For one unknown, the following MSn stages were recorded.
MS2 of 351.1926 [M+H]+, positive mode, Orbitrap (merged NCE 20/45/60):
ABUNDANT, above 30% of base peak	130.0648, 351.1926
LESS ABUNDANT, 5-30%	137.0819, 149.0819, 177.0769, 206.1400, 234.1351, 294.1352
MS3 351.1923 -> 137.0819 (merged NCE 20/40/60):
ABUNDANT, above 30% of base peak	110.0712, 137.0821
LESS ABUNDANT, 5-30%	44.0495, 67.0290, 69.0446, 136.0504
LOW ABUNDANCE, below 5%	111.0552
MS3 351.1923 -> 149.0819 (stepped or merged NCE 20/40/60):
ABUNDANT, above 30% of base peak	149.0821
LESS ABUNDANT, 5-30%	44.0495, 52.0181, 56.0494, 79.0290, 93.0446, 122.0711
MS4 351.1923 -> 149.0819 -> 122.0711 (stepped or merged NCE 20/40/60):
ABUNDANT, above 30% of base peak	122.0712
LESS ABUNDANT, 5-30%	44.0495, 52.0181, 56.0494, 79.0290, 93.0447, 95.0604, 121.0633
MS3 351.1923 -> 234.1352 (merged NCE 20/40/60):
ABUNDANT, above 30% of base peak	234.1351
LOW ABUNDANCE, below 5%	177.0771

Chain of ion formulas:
C19H23N6O+ -(C13H14N2O)-> C6H9N4+
C19H23N6O+ -(C12H14N2O)-> C7H9N4+ -(CHN)-> C6H8N3+
C19H23N6O+ -(C8H7N)-> C11H16N5O+
Question: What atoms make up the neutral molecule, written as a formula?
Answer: C19H22N6O
Question: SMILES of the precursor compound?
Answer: CN1CCN(c2cc(NC(=O)Cn3ccc4ccccc43)ncn2)CC1
